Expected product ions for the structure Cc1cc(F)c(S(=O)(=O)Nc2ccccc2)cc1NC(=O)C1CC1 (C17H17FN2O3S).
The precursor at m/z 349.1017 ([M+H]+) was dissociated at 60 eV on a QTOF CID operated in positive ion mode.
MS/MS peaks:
```text
182.0844 -> 2
124.0547 -> 2 (C7H7FN+)
97.0441 -> 2
93.0578 -> 100 (C6H7N+)
92.0494 -> 9 (C6H6N+)
69.0335 -> 2 (C4H5O+)
66.0465 -> 6
```
Ion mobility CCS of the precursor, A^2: 179.3
